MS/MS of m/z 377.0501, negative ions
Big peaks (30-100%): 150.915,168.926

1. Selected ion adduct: [M+Cl]-
2. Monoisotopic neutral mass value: 342.0812
3. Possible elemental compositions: C8H18F3N2O7P (+1.0 ppm), C13H21ClF2N2S2 (+1.2 ppm), C12H14N4O8 (-1.4 ppm); 52 CHNOPSFCl formulas within 5 ppm
4. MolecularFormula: C12H14N4O8
5. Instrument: Orbitrap ID-X
6. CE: NCE 60%
